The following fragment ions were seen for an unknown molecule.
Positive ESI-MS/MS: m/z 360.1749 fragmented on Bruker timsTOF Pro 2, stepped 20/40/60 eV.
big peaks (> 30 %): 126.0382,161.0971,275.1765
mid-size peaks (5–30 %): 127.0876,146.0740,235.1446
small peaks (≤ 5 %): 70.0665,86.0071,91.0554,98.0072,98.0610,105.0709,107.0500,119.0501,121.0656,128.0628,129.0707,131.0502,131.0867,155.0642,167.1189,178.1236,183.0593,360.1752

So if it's [M+H]+, the molecule itself is 360.1749 - 1.0073 = 359.1676 Da.
Elemental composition C19H25N3O2S (+2.4 ppm, RDBE 9), picked from 64 formulas within 10 ppm.
Proposed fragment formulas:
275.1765 C16H23N2O2+, loss of C3H3NS
235.1446 C13H19N2O2+, loss of C6H7NS
161.0971 C11H13O+, loss of C8H13N3OS
127.0876 C6H11N2O+, loss of C13H15NOS
126.0382 C6H8NS+, loss of C13H18N2O2
121.0656 C8H9O+, loss of C11H17N3OS
91.0554 C7H7+, loss of C12H19N3O2S; benzyl/tropylium
The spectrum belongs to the C19H25N3O2S compound c1(C2CCCN2C(=O)CNC(C)(C)c2nccs2)ccc(OC)cc1.
